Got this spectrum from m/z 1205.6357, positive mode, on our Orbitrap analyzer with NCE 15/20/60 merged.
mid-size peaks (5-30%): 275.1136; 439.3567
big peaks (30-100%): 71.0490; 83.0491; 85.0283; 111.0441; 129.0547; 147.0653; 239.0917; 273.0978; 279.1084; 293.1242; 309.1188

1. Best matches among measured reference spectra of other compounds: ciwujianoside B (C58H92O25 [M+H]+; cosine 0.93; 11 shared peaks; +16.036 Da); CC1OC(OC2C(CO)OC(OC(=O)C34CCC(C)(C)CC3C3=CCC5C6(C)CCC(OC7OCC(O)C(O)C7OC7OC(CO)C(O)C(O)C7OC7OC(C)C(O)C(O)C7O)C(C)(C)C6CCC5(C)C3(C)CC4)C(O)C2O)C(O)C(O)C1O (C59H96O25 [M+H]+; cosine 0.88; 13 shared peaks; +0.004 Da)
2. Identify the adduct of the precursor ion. [M+H]+
3. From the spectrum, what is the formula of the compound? C59H96O25
4. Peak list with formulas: 309.1188 C12H21O9+, 293.1242 C12H21O8+, 279.1084 C11H19O8+, 129.0547 C6H9O3+, 85.0283 C4H5O2+
5. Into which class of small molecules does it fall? Lipids and lipid-like molecules > Prenol lipids
6. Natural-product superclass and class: Terpenoids / Triterpenoids
7. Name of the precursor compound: Cussosaponin C
8. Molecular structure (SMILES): C=C(C)C1CCC2(C(=O)OC3OC(COC4OC(CO)C(OC5OC(C)C(O)C(O)C5O)C(O)C4O)C(O)C(O)C3O)CCC3(C)C(CCC4C5(C)CCC(OC6OCC(O)C(O)C6OC6OC(C)C(O)C(O)C6O)C(C)(C)C5CCC43C)C12
9. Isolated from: Pulsatilla chinensis, Neocussonia longipedicellata, Pulsatilla cernua
